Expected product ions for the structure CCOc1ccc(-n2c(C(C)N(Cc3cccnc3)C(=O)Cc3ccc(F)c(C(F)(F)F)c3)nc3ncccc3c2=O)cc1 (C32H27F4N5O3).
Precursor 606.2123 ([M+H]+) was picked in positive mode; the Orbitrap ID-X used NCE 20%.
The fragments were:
135.0913 33
268.1080 100
402.1928 47
606.2126 33
